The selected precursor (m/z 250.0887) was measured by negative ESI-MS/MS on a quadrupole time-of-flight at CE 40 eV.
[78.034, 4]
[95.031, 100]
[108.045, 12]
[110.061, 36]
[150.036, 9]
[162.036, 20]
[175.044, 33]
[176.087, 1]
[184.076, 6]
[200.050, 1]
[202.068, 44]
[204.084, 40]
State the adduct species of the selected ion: [M-H]-
Which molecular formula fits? C13H14FNO3
Structure, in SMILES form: O=C(O)C1CCCCN1C(=O)c1ccc(F)cc1
